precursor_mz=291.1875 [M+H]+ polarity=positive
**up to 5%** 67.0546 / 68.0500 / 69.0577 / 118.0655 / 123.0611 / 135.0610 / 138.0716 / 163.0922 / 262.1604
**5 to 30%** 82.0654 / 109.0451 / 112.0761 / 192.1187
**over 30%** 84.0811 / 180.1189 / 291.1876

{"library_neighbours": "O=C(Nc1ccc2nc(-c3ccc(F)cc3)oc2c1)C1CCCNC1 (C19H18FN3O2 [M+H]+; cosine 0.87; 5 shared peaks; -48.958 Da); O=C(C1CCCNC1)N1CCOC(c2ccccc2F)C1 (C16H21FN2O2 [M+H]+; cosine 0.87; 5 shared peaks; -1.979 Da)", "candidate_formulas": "C19H27Cl (+0.3 ppm), C17H23FN2O (+2.7 ppm), C16H28ClFO (-3.6 ppm), C20H22N2 (+6.6 ppm); 13 CHNOPSFCl formulas within 10 ppm", "formula": "C17H23FN2O", "groups": "amide, secondary amine, benzene ring, pyrrolidine, aryl fluoride", "smiles": "CC1CC(c2ccc(F)cc2)CN1C(=O)C1(C)CCNC1", "instrument": "Bruker timsTOF Pro 2", "collision_energy": "stepped 20/40/60 eV", "ccs": "176.7"}
